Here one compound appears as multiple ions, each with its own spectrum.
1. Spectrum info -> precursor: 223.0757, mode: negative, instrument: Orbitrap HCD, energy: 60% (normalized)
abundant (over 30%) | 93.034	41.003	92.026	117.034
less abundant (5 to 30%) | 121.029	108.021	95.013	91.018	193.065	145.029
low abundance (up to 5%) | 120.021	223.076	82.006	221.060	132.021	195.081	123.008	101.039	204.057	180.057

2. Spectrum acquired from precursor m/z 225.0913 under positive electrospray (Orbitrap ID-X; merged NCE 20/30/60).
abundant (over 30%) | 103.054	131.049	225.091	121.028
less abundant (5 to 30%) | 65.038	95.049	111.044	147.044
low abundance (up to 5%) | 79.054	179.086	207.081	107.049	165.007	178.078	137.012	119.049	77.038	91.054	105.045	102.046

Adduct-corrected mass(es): 224.0830 from 223.0757 as [M-H]-, 224.0840 from 225.0913 as [M+H]+.
Question: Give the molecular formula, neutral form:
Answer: C15H12O2
Question: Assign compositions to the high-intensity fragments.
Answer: from the [M+H]+ precursor, 131.049 C9H7O+; 121.028 C7H5O2+; 103.054 C8H7+; 95.049 C6H7O+; 65.038 C5H5+
Question: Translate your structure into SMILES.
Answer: O=C(C=Cc1ccccc1)c1ccc(O)cc1
Question: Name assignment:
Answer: 4'-Hydroxychalcone
